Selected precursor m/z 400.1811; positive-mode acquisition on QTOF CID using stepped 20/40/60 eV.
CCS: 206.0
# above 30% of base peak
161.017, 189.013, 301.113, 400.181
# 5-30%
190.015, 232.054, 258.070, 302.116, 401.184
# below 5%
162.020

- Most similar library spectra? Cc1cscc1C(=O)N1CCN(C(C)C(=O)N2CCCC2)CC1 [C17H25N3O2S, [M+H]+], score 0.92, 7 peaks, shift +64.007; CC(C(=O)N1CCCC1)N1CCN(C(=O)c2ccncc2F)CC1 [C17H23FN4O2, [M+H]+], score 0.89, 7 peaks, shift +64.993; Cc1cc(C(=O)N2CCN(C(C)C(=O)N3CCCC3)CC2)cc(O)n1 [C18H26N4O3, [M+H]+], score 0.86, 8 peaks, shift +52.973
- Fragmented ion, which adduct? [M+H]+
- Formula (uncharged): C20H25N5O2S
- Peak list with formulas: 301.113 C15H17N4OS+; 189.013 C9H5N2OS+; 161.017 C8H5N2S+
- In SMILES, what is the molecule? CC(C(=O)N1CCCC1)N1CCN(C(=O)c2cnc(-c3ccccn3)s2)CC1
